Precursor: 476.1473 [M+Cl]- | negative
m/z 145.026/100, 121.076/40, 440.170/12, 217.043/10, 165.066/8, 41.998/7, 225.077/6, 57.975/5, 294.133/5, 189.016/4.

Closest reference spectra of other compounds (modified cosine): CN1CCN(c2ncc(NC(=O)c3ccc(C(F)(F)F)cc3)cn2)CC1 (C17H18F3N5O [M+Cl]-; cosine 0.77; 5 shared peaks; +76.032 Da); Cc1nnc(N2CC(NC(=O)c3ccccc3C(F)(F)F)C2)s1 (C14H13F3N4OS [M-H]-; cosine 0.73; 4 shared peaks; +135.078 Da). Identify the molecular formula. C23H22F3N5O. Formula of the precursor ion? C23H22ClF3N5O-. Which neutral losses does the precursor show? ClH (hydrogen chloride) to 440.170. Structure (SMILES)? CN1CCN(c2ccc(-c3cccc(NC(=O)c4ccc(C(F)(F)F)cc4)c3)nn2)CC1. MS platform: Orbitrap ID-X. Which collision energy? 60% (normalized).
